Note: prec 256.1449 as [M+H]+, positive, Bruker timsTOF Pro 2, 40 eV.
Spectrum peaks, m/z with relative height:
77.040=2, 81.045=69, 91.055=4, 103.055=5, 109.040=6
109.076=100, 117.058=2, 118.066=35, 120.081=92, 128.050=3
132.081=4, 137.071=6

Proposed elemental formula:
C15H17N3O
Predicted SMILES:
CCn1cc(CC(=O)N2CCc3ccccc32)cn1
